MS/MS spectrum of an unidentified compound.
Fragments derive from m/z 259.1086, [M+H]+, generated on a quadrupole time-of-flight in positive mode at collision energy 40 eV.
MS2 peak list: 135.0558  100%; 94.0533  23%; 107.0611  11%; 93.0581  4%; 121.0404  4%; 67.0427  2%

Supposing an [M+H]+ ion, M works out to 259.1086 - 1.0073 = 258.1013 Da.
Of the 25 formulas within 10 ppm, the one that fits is C14H14N2O3 (+3.4 ppm, RDBE 9).
With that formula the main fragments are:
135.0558 C7H7N2O+, loss of C7H8O2
121.0404 C6H5N2O+, loss of C8H10O2
107.0611 C6H7N2+, loss of C8H8O3
94.0533 C5H6N2+, loss of C9H9O3
Assign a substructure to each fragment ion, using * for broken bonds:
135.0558 *CC(=O)Nc1cccnc1
121.0404 *C(=O)Nc1cccnc1
94.0533 *Nc1cccnc1
The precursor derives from 2-(4-methoxyphenoxy)-N-(pyridin-3-yl)acetamide (C14H14N2O3), SMILES O(CC(=O)Nc1cccnc1)c1ccc(OC)cc1.
